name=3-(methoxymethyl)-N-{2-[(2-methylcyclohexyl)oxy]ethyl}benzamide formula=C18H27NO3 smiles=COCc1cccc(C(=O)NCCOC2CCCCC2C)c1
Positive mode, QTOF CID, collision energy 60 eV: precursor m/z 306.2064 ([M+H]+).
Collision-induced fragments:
77.0387 / 8 | 89.0390 / 100 | 91.0549 / 15 | 119.0498 / 9 | 121.0656 / 20 | 149.0606 / 20
CCS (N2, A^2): 180.8
